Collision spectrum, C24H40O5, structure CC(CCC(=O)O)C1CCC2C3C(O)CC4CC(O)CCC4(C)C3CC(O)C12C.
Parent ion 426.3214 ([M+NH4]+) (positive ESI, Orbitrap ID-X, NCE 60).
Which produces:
159.1163 845
145.1006 999
133.1007 801
119.0850 908
107.0850 830
105.0693 878
95.0850 808
81.0694 707
